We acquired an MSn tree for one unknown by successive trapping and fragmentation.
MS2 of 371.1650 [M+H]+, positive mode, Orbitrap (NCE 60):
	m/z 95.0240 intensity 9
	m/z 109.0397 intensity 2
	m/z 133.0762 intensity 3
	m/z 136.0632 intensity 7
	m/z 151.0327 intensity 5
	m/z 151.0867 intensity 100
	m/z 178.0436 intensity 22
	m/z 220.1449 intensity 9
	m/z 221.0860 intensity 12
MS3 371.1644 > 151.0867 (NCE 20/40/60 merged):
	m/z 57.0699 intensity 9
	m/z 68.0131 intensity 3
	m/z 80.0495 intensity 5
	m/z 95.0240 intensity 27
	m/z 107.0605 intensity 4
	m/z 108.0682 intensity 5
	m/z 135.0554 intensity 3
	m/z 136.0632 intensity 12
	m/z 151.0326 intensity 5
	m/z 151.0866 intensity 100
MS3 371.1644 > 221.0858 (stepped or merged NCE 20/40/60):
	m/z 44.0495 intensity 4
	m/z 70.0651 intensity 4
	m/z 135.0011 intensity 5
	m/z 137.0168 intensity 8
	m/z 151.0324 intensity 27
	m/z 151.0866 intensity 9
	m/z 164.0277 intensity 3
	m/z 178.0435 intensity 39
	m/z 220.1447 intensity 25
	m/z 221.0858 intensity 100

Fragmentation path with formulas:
C18H23N6OS+ -(C10H12N4S)-> C8H11N2O+
C18H23N6OS+ -(C8H10N2O)-> C10H13N4S+
1. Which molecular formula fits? C18H22N6OS
2. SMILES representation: CC(C)(C)c1[nH]ncc1C(=O)N1CCN(c2ncnc3sccc23)CC1
